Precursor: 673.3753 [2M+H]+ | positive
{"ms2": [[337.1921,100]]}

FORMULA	C21H24N2O2
FRAGMENTS	337.1921 C21H25N2O2+
INSTRUMENT	Bruker timsTOF Pro 2
COLLISION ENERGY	40 eV
CCS	255.6
